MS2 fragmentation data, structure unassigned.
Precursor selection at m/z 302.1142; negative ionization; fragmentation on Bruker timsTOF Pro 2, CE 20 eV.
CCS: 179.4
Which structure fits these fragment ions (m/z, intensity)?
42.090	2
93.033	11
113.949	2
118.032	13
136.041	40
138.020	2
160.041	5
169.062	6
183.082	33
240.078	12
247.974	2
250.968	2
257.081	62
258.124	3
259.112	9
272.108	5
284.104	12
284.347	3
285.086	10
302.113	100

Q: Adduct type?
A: [M-H]-
Q: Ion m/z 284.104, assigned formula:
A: C15H14N3O3-
Q: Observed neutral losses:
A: H2O (water) to 284.104
Q: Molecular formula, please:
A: C15H17N3O4
Q: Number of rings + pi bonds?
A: 9
Q: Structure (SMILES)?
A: CC1OCCN(C(=O)Cc2noc3ccccc23)C1C(N)=O
Q: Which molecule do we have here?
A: (2R,3S)-4-[2-(1,2-benzoxazol-3-yl)acetyl]-2-methylmorpholine-3-carboxamide
